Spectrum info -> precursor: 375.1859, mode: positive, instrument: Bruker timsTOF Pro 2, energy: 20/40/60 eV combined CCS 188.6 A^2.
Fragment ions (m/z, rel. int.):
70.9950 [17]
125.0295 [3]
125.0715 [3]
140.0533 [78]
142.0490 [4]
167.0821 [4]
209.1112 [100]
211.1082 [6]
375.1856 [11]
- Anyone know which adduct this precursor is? [M+H]+
- Formula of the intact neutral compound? C19H26N4O2S
- What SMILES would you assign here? CCCc1nc(CN2CCC(Oc3ccnc(CNC(C)=O)c3)C2)cs1
